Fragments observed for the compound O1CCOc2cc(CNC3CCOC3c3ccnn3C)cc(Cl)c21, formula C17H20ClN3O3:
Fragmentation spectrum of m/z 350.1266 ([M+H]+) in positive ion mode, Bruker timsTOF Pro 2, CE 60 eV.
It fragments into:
strong (>30%): 91.0541 157.0061 183.0217
medium (5-30%): 83.0603 95.0611 111.0000 113.0718 119.0504 127.0314 138.9959 155.0256 165.0104
weak (<5%): 75.0221 111.0577 121.1025 129.0101 137.0166 155.0382 221.0496
Ion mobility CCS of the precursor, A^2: 200.3
